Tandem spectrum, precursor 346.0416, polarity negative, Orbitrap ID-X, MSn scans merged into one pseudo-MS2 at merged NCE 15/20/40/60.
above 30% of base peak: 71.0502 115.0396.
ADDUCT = [M+Cl]-
NEUTRAL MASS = 311.0724
FORMULA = C15H15ClFNO3
SMILES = CC(O)(CNC(=O)c1c(F)cccc1Cl)Cc1ccco1
